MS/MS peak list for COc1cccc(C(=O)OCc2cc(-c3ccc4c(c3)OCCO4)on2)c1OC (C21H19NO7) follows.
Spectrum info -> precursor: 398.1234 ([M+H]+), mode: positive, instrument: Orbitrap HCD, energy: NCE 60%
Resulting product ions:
mz[165.0547]=1.00
mz[122.0362]=0.39
mz[150.0312]=0.09
mz[168.0419]=0.08
mz[95.0490]=0.06
mz[121.0284]=0.06
mz[79.0541]=0.04
mz[109.0284]=0.04
